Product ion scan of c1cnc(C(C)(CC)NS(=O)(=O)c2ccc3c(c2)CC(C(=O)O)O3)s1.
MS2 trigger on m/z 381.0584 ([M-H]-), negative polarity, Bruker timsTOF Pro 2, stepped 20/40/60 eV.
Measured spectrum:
|Mass|height|Ion|
|---|---|---|
|118.0420|13|C8H6O-|
|119.0498|34|C8H7O-|
|133.0530|23||
|134.0369|6|C8H6O2-|
|162.0321|5|C9H6O3-|
|163.0395|3|C9H7O3-|
|180.9966|5|C8H5O3S-|
|196.0074|5|C8H6NO3S-|
|197.0150|9|C8H7NO3S-|
|198.0231|17|C8H8NO3S-|
|337.0687|37|C15H17N2O3S2-|
|381.0591|100|C16H17N2O5S2-|
CCS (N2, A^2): 178.1
